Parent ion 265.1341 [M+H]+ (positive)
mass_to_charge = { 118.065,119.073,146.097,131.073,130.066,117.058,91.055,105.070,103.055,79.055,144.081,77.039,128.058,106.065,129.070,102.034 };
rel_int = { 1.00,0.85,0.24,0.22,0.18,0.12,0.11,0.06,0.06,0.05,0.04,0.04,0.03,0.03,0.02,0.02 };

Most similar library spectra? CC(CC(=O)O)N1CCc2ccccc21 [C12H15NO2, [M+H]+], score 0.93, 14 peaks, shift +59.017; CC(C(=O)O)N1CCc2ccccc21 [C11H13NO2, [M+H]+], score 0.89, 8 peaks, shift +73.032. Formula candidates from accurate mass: C17H16N2O (+2.1 ppm), C9H17F5N2O (+2.7 ppm), C7H14F2N8O (+3.6 ppm), C9H20N4O3S (+4.6 ppm), C16H21ClO (-4.8 ppm); 14 CHNOPSFCl formulas within 10 ppm. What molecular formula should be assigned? C17H16N2O. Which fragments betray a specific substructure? 91.055 = benzyl/tropylium, 77.039 = phenyl. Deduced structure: N#Cc1ccc(OCCN2CCc3ccccc32)cc1. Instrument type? Bruker timsTOF Pro 2. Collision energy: 40 eV. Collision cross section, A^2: 168.9.
